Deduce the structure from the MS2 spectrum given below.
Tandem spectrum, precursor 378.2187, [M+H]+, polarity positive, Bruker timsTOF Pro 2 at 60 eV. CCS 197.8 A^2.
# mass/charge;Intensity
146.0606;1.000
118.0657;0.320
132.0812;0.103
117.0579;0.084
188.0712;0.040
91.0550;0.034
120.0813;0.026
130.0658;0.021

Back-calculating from [M+H]+, 378.2187 - 1.0073 yields a neutral mass of 377.2114 Da.
Elemental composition C23H27N3O2 (+2.9 ppm, RDBE 12), picked from 42 formulas within 10 ppm.
Given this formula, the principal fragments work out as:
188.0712 C11H10NO2+, loss of C12H18N2
146.0606 C9H8NO+, loss of C14H20N2O
132.0812 C9H10N+, loss of C14H18N2O2
118.0657 C8H8N+, loss of C15H20N2O2
117.0579 C8H7N+, loss of C15H21N2O2
Fragments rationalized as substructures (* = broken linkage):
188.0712 *C(=O)c1ccc2c(c1)CCN2C(C)=O
132.0812 *C1CCCc2cccnc21
117.0579 *c1ccc2c(c1)CCN2*
The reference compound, n1cccc2c1C(N(C(=O)c1ccc3c(c1)CCN3C(C)=O)C(C)C)CCC2, has the formula C23H27N3O2.
